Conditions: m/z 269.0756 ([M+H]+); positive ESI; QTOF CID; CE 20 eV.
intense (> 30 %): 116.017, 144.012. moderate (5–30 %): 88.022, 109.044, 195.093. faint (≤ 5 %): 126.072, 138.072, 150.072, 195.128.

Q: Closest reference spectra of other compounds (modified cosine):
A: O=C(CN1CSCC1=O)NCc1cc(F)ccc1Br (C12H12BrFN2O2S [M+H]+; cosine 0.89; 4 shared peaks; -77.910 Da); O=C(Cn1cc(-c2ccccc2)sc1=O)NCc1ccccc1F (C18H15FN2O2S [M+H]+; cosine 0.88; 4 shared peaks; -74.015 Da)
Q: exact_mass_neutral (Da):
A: 268.0682
Q: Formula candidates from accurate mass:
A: C12H13FN2O2S (+0.5 ppm), C14H17ClOS (-2.0 ppm), C7H14ClFN6S (+3.7 ppm); 30 CHNOPSFCl formulas within 10 ppm
Q: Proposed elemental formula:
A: C12H13FN2O2S
Q: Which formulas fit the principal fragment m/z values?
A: 195.093 C10H12FN2O+; 144.012 C5H6NO2S+; 116.017 C4H6NOS+; 109.044 C7H6F+; 88.022 C3H6NS+
Q: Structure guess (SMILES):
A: c1cc(F)cc(CNC(=O)CN2CSCC2=O)c1
